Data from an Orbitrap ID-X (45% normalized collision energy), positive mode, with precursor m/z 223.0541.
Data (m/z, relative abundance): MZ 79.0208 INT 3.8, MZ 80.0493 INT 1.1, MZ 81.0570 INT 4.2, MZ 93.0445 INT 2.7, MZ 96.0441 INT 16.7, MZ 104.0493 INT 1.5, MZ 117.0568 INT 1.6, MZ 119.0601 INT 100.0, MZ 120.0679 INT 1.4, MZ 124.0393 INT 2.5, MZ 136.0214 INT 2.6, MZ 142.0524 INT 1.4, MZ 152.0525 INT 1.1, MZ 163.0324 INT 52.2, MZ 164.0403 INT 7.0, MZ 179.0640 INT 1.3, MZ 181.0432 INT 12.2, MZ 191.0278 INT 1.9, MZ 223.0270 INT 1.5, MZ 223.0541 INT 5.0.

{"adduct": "[M+H]+", "formula": "C10H10N2O2S", "smiles": "c12nc(C)cc(C)c1c(N)c(C(=O)O)s2"}
